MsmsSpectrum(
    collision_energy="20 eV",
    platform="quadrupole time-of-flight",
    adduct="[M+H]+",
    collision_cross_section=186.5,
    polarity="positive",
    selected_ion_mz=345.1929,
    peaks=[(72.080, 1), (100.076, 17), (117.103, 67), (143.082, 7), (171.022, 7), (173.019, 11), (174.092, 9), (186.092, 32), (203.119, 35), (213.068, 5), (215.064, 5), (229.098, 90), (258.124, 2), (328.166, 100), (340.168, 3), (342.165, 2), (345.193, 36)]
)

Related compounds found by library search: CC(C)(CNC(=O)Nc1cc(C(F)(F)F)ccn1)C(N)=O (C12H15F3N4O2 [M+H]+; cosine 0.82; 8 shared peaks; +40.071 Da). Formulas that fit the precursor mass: C18H24N4O3 (+2.3 ppm), C16H29N2O4P (-2.5 ppm), C13H24F4N4O2 (+6.1 ppm), C16H23F3N4O (+9.4 ppm); 41 CHNOPSFCl formulas within 10 ppm. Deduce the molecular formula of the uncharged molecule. C18H24N4O3. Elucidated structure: Cc1ccc(-c2nc(CCNC(=O)NCC(C)(C)C(N)=O)co2)cc1. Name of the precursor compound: 2,2-dimethyl-3-[({2-[2-(4-methylphenyl)-1,3-oxazol-4-yl]ethyl}carbamoyl)amino]propanamide.
